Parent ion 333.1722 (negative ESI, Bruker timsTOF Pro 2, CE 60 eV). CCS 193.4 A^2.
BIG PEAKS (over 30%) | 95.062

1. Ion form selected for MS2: [M-H]-
2. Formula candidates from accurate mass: C20H22N4O (+0.3 ppm), C17H31FOS2 (-1.7 ppm), C16H28ClFN2O2 (-8.6 ppm), C11H25F3N4O4 (-9.9 ppm); 33 CHNOPSFCl formulas within 10 ppm
3. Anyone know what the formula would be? C20H22N4O
4. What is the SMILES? Cc1cc(C)n(-c2ccc(CNC(=O)CCc3ccccc3)cn2)n1
